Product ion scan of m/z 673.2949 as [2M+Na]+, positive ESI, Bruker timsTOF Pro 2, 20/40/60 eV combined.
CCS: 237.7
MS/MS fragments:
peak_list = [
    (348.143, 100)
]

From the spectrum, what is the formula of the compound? C16H23NO6
Fragment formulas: 348.143 C16H23NNaO6+
